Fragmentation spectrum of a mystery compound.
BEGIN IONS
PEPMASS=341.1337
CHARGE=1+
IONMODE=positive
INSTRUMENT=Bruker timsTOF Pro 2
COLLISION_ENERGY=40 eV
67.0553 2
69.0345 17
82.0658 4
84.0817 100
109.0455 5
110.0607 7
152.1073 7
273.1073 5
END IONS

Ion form [M+H]+; neutral M computed as 341.1337 - 1.0073 = 340.1264.
Taking C16H21FN2O3S from the 70 candidates at 10 ppm (+2.2 ppm error, RDBE 7).
Diagnostic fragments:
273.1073 C12H18FN2O2S+, loss of C4H4O
152.1073 C9H14NO+, loss of C7H8FNO2S
109.0455 C7H6F+, loss of C9H16N2O3S; fluorobenzyl
84.0817 C5H10N+, loss of C11H12FNO3S; tetrahydropyridinium (piperidine type)
82.0658 C5H8N+, loss of C11H14FNO3S
69.0345 C4H5O+, loss of C12H17FN2O2S
With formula C16H21FN2O3S, the structure that explains the spectrum is Cc1cc(F)cc(S(=O)(=O)NC2CCN(C(=O)C3CC3)CC2)c1.
